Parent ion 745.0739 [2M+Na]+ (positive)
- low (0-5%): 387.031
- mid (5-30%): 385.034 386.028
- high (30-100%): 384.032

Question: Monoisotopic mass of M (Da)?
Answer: 361.0418
Question: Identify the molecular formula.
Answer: C15H14F3NO2S2
Question: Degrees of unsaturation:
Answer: 8
Question: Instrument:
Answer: Bruker timsTOF Pro 2
Question: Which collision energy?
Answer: 40 eV
Question: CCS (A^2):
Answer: 248.7
